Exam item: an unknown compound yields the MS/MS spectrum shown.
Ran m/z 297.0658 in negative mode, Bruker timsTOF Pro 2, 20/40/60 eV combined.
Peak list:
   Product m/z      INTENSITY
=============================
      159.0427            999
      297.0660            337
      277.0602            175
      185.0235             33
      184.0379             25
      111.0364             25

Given [M-H]-, one obtains M = 297.0658 + 1.0073 = 298.0731 Da.
Mass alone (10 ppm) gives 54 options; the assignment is C14H10F4N2O, error +0.5 ppm, RDBE 9.
Working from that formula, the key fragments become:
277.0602 C14H8F3N2O-, loss of hydrogen fluoride (FH)
185.0235 C9H4F3O-, loss of C5H5FN2
159.0427 C8H6F3-, loss of C6H3FN2O
The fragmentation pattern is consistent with O=C(Cc1cccc(C(F)(F)F)c1)Nc1ccncc1F, formula C14H10F4N2O.
